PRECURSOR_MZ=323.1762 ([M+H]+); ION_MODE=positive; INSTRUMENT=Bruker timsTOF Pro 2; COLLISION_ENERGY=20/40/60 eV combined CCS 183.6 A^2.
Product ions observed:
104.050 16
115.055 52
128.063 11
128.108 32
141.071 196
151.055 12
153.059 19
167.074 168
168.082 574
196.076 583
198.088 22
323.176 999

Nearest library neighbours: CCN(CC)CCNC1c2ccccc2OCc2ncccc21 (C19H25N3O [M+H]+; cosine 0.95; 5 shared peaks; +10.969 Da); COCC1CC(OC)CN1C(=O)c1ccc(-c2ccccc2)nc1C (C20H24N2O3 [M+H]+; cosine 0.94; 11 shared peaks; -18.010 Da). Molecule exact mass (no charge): 322.1681. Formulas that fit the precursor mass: C12H24ClFN6O (+1.6 ppm), C20H22N2O2 (+2.5 ppm), C14H24F2N2O4 (-4.6 ppm); 27 CHNOPSFCl formulas within 10 ppm. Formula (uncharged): C20H22N2O2. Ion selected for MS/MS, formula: C20H23N2O2+. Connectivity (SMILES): Cc1nc(-c2ccccc2)ccc1C(=O)N1C2CCC1CC(O)C2.
